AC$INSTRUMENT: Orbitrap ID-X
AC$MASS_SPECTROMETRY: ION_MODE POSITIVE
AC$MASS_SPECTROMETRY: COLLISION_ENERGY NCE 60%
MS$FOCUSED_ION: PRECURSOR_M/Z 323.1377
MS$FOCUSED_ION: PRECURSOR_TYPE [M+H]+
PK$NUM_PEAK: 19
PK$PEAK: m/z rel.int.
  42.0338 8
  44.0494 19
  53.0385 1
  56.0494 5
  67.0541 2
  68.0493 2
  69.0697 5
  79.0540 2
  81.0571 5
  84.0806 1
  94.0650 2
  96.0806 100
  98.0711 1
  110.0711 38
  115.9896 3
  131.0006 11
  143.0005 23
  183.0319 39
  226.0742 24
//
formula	C14H19ClN6O
smiles	n1(C)c(C)nnc1CN1CCC(Oc2ncc(Cl)cn2)CC1
